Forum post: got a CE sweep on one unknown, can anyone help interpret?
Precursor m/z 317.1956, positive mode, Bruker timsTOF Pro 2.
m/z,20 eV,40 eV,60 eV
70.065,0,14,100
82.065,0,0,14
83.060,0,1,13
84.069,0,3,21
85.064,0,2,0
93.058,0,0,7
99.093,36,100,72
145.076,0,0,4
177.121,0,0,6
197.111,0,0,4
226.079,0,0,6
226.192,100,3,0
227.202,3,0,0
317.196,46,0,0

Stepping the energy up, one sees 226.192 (C12H24N3O+) lose its lead to 70.065 (C4H8N+).
1. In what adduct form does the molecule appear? [M+Na]+
2. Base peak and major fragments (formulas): 226.192 C12H24N3O+; 99.093 C5H11N2+; 84.069 C4H8N2+; 83.060 C4H7N2+; 82.065 C5H8N+; 70.065 C4H8N+
3. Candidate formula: C15H26N4O2
4. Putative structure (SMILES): CC(NC(=O)N1CCN(Cc2ccon2)CC1)C(C)(C)C
